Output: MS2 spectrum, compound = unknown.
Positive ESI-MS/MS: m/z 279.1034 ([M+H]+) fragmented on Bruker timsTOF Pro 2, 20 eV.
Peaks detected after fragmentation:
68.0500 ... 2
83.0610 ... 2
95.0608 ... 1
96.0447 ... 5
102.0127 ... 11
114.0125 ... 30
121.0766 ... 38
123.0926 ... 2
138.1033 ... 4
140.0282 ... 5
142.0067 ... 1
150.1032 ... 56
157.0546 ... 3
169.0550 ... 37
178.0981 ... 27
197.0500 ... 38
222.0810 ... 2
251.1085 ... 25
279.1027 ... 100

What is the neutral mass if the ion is [M+H]+? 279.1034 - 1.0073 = 278.0961 Da.
Of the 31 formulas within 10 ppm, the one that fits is C11H14N6OS (+4.1 ppm, RDBE 8).
Fragment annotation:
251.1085 C10H15N6S+, loss of carbon monoxide (CO)
197.0500 C7H9N4OS+, loss of C4H6N2
178.0981 C9H12N3O+, loss of C2H3N3S
169.0550 C6H9N4S+, loss of C5H6N2O
150.1032 C8H12N3+, loss of C3H3N3OS
121.0766 C7H9N2+, loss of C4H6N4OS
114.0125 C3H4N3S+, loss of C8H11N3O
102.0127 C2H4N3S+, loss of C9H11N3O
96.0447 C5H6NO+, loss of C6H9N5S
It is 2-[3-(4-methyl-1H-pyrazol-1-yl)azetidin-1-yl]-N-(1,3,4-thiadiazol-2-yl)acetamide, C11H14N6OS; SMILES string Cc1cnn(C2CN(CC(=O)Nc3nncs3)C2)c1.
